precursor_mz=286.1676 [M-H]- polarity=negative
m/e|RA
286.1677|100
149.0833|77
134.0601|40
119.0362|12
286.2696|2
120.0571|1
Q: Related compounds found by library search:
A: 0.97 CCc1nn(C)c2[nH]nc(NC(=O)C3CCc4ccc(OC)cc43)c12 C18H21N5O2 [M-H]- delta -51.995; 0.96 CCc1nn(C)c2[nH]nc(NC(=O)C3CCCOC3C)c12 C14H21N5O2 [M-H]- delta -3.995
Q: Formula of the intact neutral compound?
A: C15H21N5O
Q: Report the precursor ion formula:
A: C15H20N5O-
Q: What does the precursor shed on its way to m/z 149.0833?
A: C8H11NO
Q: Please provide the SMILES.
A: C12CCC(C1)C(C(=O)Nc1n[nH]c3c1c(CC)nn3C)C2
Q: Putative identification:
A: N-{4-ethyl-6-methyl-1H,6H-[1,2]diazolo[3,4-c]pyrazol-3-yl}bicyclo[2.2.1]heptane-2-carboxamide
Q: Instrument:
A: Bruker timsTOF Pro 2
Q: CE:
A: stepped 20/40/60 eV
Q: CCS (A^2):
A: 176.6
